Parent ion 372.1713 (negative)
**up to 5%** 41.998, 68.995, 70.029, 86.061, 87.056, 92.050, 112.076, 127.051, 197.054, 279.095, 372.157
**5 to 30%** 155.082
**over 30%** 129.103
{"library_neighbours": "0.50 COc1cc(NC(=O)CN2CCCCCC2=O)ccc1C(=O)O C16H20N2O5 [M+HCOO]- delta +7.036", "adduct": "[M-H]-", "formula": "C20H24FN3O3", "smiles": "c1cc(CNC(=O)NC(C)C(=O)NCCC)cc(Oc2ccccc2F)c1", "instrument": "Orbitrap ID-X", "collision_energy": "merged NCE 20/30/60"}
